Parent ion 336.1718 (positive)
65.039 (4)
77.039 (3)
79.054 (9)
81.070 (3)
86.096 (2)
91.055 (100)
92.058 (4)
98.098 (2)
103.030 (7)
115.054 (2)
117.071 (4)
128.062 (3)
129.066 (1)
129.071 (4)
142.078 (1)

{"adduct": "[M+H]+", "candidate_formulas": "C20H21N3O2 (+3.4 ppm), C17H22F5N (-8.1 ppm), C25H21N (-8.6 ppm), C14H26ClN3O4 (+10.0 ppm); 35 CHNOPSFCl formulas within 10 ppm", "formula": "C20H21N3O2", "smiles": "N#Cc1ccc(C(=O)N(Cc2ccccc2)CC2(O)CCCC2)nc1", "instrument": "Bruker timsTOF Pro 2", "collision_energy": "60 eV", "ccs": "183.6"}
